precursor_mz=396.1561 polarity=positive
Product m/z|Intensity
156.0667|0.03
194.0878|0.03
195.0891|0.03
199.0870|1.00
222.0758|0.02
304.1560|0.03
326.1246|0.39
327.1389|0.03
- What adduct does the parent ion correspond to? [M+Na]+
- Which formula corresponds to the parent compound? C20H19N7O
- For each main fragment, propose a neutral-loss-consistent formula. 326.1246 C19H17N3NaO+; 199.0870 C12H11N2O+
- Report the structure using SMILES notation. Cc1ccc(-n2nc(C(=O)NC(c3ccccc3)c3nnn[nH]3)cc2C)cc1
- Instrument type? Bruker timsTOF Pro 2
- Energy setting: 40 eV
- CCS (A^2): 207.5
